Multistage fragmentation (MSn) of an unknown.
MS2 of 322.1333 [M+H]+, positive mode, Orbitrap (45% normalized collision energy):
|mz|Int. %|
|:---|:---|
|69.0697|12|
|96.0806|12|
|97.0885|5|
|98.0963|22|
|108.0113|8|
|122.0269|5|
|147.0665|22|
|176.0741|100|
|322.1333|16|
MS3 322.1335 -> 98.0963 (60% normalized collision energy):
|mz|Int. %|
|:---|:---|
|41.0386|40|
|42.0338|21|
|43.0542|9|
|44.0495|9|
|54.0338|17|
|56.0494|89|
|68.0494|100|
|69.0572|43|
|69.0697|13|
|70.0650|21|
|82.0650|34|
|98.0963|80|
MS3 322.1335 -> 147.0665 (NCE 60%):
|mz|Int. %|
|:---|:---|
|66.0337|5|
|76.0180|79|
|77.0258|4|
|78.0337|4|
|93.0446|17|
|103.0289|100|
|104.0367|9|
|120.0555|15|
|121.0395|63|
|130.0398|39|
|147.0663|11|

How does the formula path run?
C14H20N5O2S+ -(C8H8N4O2S)-> C6H12N+
C14H20N5O2S+ -(C7H13NO2S)-> C7H7N4+
- Chemical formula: C14H19N5O2S
- Inferred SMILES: CS(=O)(=O)N1CCC(CNc2ncnc3cnccc23)CC1
